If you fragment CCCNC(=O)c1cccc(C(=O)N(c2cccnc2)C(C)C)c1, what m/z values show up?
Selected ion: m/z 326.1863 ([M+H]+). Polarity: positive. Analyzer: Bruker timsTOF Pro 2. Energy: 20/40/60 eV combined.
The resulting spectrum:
ProductMz,intensity,annotation
267.113,100,C16H15N2O2+
326.187,81,C19H24N3O2+
189.102,55,C11H13N2O+
170.061,48,C11H8NO+
133.029,34,C8H5O2+
225.066,31,C13H9N2O2+
115.056,12,
268.121,11,C16H16N2O2+
284.140,8,C16H18N3O2+
105.033,7,C7H5O+
190.086,6,C11H12NO2+
132.044,6,C8H6NO+
182.062,6,C12H8NO+
96.045,6,
